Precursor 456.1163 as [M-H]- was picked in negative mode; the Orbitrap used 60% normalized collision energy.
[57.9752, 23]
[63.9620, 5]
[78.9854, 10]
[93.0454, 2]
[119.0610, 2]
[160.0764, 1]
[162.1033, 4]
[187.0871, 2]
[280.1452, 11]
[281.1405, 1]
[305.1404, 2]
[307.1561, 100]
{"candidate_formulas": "C21H23N5O3S2 (-1.4 ppm), C15H28ClF4N3O2S2 (-2.6 ppm), C17H25F2NO9S (+3.9 ppm); 147 CHNOPSFCl formulas within 5 ppm", "formula": "C21H23N5O3S2", "precursor_ion": "C21H22N5O3S2-", "smiles": "O=C(c1ccc(NC2=NC3CS(=O)(=O)CC3S2)cc1)N1CCN(c2ccccn2)CC1"}
